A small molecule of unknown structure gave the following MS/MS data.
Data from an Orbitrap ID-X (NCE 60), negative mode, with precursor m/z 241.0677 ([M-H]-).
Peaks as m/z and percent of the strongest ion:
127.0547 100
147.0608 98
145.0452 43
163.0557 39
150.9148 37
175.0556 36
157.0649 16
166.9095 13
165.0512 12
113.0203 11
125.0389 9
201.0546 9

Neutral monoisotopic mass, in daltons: 242.0755. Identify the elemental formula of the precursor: C12H11F2O3-. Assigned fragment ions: 163.0557 C10H8FO-, 147.0608 C10H8F-, 145.0452 C10H6F-. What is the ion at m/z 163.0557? C10H8FO-. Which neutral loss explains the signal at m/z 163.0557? C2H3FO2. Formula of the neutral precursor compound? C12H12F2O3. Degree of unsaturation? 6. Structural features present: carboxylic acid; benzene ring; aryl fluoride. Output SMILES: O=C(O)C1(c2ccc(F)cc2F)CCOCC1. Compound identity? 4-(2,4-difluorophenyl)oxane-4-carboxylic acid.
